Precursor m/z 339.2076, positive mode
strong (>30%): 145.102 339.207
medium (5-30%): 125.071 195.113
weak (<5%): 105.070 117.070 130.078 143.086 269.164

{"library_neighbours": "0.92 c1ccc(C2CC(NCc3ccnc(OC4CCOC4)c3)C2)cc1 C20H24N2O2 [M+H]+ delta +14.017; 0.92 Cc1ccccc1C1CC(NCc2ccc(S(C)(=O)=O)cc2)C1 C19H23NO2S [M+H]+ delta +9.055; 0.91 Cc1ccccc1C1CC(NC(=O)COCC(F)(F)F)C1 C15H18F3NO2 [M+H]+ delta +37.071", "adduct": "[M+H]+", "candidate_formulas": "C21H26N2O2 (+2.6 ppm), C15H28F2N2O4 (-4.1 ppm), C18H30ClF3 (+4.5 ppm), C10H26N8O5 (-6.8 ppm); 30 CHNOPSFCl formulas within 10 ppm", "formula": "C21H26N2O2", "fragments": "269.164 C17H21N2O+, 195.113 C10H15N2O2+, 145.102 C11H13+, 125.071 C6H9N2O+, 117.070 C9H9+", "smiles": "Cc1ccccc1C1CC(NCc2ccnc(OC3CCOC3)c2)C1", "instrument": "Bruker timsTOF Pro 2", "collision_energy": "20 eV", "ccs": "187.2"}
